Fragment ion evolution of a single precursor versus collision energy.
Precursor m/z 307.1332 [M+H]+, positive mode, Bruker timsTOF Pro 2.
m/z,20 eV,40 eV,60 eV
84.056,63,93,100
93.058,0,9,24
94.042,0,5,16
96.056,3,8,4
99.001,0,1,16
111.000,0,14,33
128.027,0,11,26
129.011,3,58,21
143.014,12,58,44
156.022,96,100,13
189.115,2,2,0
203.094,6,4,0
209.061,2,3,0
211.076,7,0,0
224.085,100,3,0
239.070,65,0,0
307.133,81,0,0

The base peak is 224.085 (C12H15ClNO+) when the collision energy is low and 84.056 (C3H6N3+) when it is high.
- What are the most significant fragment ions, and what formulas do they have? 239.070 C10H12ClN4O+, 224.085 C12H15ClNO+, 156.022 C7H7ClNO+, 129.011 C6H6ClO+, 128.027 C6H7ClN+, 111.000 C6H4Cl+, 99.001 C5H4Cl+, 84.056 C3H6N3+
- Anyone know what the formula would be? C15H19ClN4O
- Which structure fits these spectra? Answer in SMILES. c1(Cl)ccc(OCC2CCC2)c(NCc2ncnn2C)c1
